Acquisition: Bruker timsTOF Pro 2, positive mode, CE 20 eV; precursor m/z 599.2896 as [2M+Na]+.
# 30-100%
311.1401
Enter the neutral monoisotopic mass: 288.1508
What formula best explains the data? C13H24N2O3S
What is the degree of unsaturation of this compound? 3
